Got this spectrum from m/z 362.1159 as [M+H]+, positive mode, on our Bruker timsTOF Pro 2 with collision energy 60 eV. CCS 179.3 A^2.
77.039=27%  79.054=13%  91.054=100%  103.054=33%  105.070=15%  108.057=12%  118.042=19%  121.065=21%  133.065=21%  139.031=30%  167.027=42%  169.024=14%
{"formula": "C19H20ClNO4", "diagnostic_ions": "91.054 = benzyl/tropylium, 77.039 = phenyl", "smiles": "COc1ccccc1C(CO)NC(=O)Cc1cc(Cl)cc2c1OCC2"}
